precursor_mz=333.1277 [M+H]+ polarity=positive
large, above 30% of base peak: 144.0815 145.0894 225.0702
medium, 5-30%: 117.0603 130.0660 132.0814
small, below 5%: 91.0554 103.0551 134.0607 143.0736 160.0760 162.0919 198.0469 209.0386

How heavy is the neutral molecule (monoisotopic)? 332.1195. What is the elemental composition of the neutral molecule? C17H20N2O3S. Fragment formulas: 225.0702 C10H13N2O2S+; 145.0894 C10H11N+; 144.0815 C10H10N+; 132.0814 C9H10N+; 130.0660 C9H8N+. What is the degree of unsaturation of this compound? 9. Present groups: aniline nitrogen; sulfonamide; benzene ring. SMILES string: Cc1ccc(OCCN2CCc3cc(S(N)(=O)=O)ccc32)cc1. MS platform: Bruker timsTOF Pro 2. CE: 40 eV. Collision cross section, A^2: 186.0.
